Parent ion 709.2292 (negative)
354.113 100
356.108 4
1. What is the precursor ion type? [2M-H]-
2. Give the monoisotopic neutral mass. 355.1187
3. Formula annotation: C17H22ClNO5
4. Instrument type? Bruker timsTOF Pro 2
5. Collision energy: 20 eV
6. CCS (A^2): 254.7
